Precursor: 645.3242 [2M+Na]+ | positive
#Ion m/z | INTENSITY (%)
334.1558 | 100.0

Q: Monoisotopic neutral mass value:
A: 311.1667
Q: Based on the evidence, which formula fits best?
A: C15H25N3O2S
Q: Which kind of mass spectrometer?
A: Bruker timsTOF Pro 2
Q: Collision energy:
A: 20/40/60 eV combined
Q: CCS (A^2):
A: 240.8
